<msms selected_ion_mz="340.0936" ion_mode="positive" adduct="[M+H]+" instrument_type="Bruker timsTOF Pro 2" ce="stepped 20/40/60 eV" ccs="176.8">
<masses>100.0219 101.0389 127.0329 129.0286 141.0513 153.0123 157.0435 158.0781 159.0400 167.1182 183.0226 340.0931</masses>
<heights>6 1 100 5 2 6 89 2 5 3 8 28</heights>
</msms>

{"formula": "C15H15F2N3O2S", "groups": "urea; benzene ring; thiazole; aryl fluoride", "smiles": "c12sc(NC(=O)NCCc3cc(F)ccc3F)nc1CCOC2"}
